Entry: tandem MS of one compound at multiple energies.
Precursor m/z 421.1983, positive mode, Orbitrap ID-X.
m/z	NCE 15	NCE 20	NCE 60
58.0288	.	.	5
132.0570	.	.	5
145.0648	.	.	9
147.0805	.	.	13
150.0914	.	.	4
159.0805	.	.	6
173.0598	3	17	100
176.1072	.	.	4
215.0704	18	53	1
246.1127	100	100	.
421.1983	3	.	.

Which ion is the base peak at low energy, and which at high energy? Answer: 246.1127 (C14H16NO3+) and 173.0598 (C11H9O2+), respectively.
{"adduct": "[M+H]+", "fragments": "246.1127 C14H16NO3+; 215.0704 C13H11O3+; 173.0598 C11H9O2+; 147.0805 C10H11O+", "formula": "C22H24N6O3", "smiles": "COc1ccc(C2C(C(=O)NCc3nnnn3-c3ccccc3)CCC(=O)N2C)cc1"}
